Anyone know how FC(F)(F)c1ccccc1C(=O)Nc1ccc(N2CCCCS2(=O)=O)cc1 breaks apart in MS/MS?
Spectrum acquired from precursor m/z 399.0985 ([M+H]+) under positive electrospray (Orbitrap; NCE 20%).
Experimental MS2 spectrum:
379.0920=100% = C18H17F2N2O3S+
399.0981=88% = C18H18F3N2O3S+
280.0815=14%
335.1347=12% = C18H18F3N2O+
319.1060=5% = C17H14F3N2O+
359.0838=5%
